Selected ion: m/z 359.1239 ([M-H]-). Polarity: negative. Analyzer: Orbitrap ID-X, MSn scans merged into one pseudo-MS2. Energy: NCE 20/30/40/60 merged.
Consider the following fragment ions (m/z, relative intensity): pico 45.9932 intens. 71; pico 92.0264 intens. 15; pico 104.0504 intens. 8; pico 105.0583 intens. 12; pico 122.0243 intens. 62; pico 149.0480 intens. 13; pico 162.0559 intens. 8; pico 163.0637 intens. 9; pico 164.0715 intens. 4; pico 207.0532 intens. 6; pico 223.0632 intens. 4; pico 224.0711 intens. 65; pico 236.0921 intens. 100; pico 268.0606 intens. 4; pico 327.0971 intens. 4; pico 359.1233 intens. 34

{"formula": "C18H20N2O6", "fragments": "236.0921 C12H14NO4-; 224.0711 C14H10NO2-; 45.9932 NO2-"}
